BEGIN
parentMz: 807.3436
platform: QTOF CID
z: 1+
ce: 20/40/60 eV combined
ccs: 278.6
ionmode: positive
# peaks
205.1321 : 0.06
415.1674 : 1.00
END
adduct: [2M+Na]+
formula: C20H28N2O4S
rdbe: 8
smiles: CC1(C)Cc2cccc(S(=O)(=O)NC3(C(=O)NCC4CC4)CCCC3)c2O1
name: N-(cyclopropylmethyl)-1-(2,2-dimethyl-2,3-dihydro-1-benzofuran-7-sulfonamido)cyclopentane-1-carboxamide
